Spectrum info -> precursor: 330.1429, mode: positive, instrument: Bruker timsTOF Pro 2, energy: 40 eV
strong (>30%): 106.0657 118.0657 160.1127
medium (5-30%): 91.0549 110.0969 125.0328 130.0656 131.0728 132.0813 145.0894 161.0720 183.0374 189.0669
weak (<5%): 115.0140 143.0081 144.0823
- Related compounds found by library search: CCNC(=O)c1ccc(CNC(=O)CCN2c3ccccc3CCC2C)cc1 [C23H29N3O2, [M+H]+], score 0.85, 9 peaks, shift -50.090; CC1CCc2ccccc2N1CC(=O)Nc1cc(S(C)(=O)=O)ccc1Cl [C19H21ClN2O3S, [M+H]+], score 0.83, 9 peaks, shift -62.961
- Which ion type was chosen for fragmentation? [M+H]+
- Candidate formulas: C10H24FN5O2S2 (+0.2 ppm), C15H18F3N3O2 (+1.6 ppm), C18H20FN3S (-1.7 ppm), C12H19N5O6 (+6.4 ppm); 48 CHNOPSFCl formulas within 10 ppm
- Assigned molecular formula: C15H18F3N3O2
- Precursor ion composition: C15H19F3N3O2+
- Functional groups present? amide; imide; aniline nitrogen; urea; benzene ring; trifluoromethyl
- Structure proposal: O=C(CN(CC1CC1)c1ccccc1)NC(=O)NCC(F)(F)F
